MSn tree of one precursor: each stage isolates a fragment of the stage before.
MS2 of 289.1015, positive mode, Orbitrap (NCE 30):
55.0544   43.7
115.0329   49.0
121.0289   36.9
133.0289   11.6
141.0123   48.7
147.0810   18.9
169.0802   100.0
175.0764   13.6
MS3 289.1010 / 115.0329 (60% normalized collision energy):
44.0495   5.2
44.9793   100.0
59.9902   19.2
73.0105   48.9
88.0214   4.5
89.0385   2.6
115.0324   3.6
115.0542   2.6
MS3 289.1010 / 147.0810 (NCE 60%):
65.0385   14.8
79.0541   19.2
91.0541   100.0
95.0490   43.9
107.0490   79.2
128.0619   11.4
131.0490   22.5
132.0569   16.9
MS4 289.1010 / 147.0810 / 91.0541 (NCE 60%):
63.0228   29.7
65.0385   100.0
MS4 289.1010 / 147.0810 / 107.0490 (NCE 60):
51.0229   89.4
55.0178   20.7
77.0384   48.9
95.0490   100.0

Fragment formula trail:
C15H17N2O2S+, minus C11H10O2 gives C4H7N2S+
C15H17N2O2S+, minus C5H6N2OS gives C10H11O+, minus C3H4O gives C7H7+
C15H17N2O2S+, minus C5H6N2OS gives C10H11O+, minus C3H4 gives C7H7O+
{"adduct": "[M+H]+", "formula": "C15H16N2O2S", "smiles": "Cc1cnc(NC(=O)c2ccccc2OCC2CC2)s1"}
